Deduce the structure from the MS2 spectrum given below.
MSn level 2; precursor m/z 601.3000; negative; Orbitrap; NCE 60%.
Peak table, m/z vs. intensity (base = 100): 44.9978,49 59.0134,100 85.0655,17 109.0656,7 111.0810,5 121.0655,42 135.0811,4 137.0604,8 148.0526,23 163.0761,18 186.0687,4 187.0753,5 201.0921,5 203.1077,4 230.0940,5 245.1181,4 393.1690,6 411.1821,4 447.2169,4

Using [M+HCOO]-, the arithmetic 601.3000 - 44.9982 gives 556.3018 Da for M.
131 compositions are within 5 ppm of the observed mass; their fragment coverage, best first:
C33H45FO4S -0.8 ppm, 100%
C29H36N10O2 -0.9 ppm, 100%
C32H44O8 -3.3 ppm, 99%
Equal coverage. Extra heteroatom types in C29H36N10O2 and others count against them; C32H44O8 stands (-3.3 ppm, RDBE 11).
Working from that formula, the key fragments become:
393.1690 C24H25O5-, loss of C9H20O5
163.0761 C10H11O2-, loss of C23H34O8
148.0526 C9H8O2-, loss of C24H37O8
137.0604 C8H9O2-, loss of C25H36O8
121.0655 C8H9O-, loss of C25H36O9
109.0656 C7H9O-, loss of C26H36O9
85.0655 C5H9O-, loss of C28H36O9
59.0134 C2H3O2-, loss of C31H42O8; acetate or sugar cross-ring ion
44.9978 CHO2-, loss of C32H44O8
Proposed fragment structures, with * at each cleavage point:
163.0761 *CC=C1C(*)C=C(O)C(=O)C1(C)C
148.0526 *C=C1C(*)C=C(O)C(=O)C1(C)C
137.0604 *C(C)(C)C=CC(=O)C(*)(C)O
85.0655 *C=CC(C)(C)O*
Identity: Cucurbitacin E, C32H44O8, structure CC(=O)OC(C)(C)C=CC(=O)C(C)(O)C1C(O)CC2(C)C3CC=C4C(C=C(O)C(=O)C4(C)C)C3(C)C(=O)CC12C.
Predicted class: Steroids and steroid derivatives / Cucurbitacins
